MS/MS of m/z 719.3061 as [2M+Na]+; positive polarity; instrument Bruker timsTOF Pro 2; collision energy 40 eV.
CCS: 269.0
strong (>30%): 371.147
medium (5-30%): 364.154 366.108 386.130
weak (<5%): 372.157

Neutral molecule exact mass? 348.1586. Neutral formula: C20H20N4O2.
